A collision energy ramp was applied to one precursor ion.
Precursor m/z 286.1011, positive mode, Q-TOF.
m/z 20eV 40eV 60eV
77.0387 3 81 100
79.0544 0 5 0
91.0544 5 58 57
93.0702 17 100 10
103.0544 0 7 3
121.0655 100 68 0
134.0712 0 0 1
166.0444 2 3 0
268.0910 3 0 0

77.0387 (C6H5+) becomes the base peak at high energy, while 121.0655 (C8H9O+) holds that role at low energy.
ADDUCT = [M+H]+
FRAGMENTS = 121.0655 C8H9O+, 93.0702 C7H9+, 91.0544 C7H7+, 77.0387 C6H5+
FORMULA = C15H15N3OS
SMILES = Cc1nnc(SCc2ccc(CO)cc2)c(C#N)c1C
